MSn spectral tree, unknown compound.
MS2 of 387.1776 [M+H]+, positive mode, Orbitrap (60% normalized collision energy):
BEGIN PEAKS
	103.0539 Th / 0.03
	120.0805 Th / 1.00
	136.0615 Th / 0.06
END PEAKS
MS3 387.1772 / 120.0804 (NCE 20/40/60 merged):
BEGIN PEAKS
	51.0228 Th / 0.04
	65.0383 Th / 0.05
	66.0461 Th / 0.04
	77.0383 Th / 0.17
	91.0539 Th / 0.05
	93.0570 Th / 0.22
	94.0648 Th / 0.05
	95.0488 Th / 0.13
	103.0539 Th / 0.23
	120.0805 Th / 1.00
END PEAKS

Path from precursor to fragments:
C18H23N6O4+, minus C10H13N5O4 gives C8H10N+
What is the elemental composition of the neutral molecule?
C18H22N6O4
In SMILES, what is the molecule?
Nc1ccc(CCNc2ncnc3c2ncn3C2OC(CO)C(O)C2O)cc1
Assigned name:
APNEA
